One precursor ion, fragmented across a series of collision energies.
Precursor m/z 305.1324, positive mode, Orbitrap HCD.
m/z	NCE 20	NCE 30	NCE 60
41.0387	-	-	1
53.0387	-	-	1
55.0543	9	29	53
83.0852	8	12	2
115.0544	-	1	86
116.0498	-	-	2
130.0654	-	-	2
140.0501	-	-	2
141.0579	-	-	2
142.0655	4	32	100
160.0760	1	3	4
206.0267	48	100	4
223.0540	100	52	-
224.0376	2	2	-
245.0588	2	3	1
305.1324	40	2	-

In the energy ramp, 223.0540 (C10H11N2O2S+) starts as the base peak and 142.0655 (C10H8N+) ends as it.
{"adduct": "[M+H]+", "fragments": "223.0540 C10H11N2O2S+, 206.0267 C10H8NO2S+, 142.0655 C10H8N+, 83.0852 C6H11+, 55.0543 C4H7+", "formula": "C16H20N2O2S", "smiles": "Cc1ccc2cccc(S(=O)(=O)NC(C)C3CCC3)c2n1", "name": "N-(1-cyclobutylethyl)-2-methylquinoline-8-sulfonamide"}
